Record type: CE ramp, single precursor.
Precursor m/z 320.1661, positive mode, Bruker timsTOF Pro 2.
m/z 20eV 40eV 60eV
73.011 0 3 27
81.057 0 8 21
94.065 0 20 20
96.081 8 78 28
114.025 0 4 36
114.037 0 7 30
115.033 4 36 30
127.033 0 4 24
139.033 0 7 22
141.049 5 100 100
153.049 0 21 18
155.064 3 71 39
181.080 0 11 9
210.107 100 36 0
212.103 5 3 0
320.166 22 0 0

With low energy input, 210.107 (C10H16N3S+) is the prominent product ion; with high energy input, 141.049 (C6H9N2S+) is.
Adduct	[M+H]+
Fragments	210.107 C10H16N3S+, 181.080 C9H13N2S+, 155.064 C7H11N2S+, 153.049 C7H9N2S+, 141.049 C6H9N2S+, 139.033 C6H7N2S+, 127.033 C5H7N2S+, 115.033 C4H7N2S+
Formula	C14H21N7S
Smiles	Cc1csc(N2CCN(Cc3nnnn3C3CC3)CC2C)n1
